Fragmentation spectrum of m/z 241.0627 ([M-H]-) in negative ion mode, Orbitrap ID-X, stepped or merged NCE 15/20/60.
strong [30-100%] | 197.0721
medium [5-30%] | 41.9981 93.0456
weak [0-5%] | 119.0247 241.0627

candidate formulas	C7H16Cl2N4O (-0.6 ppm), C10H11FN2O4 (-1.3 ppm), C5H12ClFN6O2 (+2.3 ppm), C13H10N2O3 (+3.4 ppm), C12H15ClO3 (-4.1 ppm); 10 CHNOPSFCl formulas within 5 ppm
formula	C13H10N2O3
precursor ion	C13H9N2O3-
fragments	197.0721 C12H9N2O-, 119.0247 C6H3N2O-, 93.0456 C5H5N2-, 41.9981 CNO-
diagnostic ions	41.9981 = cyanate
smiles	O=C(O)c1ccccc1C(=O)Nc1ccccn1
